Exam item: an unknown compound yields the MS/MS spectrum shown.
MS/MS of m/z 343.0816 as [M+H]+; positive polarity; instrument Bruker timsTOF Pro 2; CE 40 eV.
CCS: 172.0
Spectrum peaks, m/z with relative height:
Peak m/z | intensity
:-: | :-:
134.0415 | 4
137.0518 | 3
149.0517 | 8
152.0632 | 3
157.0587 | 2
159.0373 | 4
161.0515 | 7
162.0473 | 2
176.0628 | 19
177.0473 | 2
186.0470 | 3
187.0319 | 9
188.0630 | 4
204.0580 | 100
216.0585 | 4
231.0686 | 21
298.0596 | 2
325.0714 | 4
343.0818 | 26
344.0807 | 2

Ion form [M+H]+; neutral M computed as 343.0816 - 1.0073 = 342.0743.
Mass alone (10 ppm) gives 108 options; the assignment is C14H10F4N4O2, error +1.0 ppm, RDBE 10.
Fragment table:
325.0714 C14H9F4N4O+, loss of water (H2O)
231.0686 C8H9F2N4O2+, loss of C6H2F2
Putative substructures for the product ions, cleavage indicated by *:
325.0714 *C(Cn1cnc2c(cnn2-c2ccc(F)cc2)c1=O)C(F)(F)F
Match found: C14H10F4N4O2 / O=c1c2cnn(-c3ccc(F)cc3)c2ncn1CC(O)C(F)(F)F
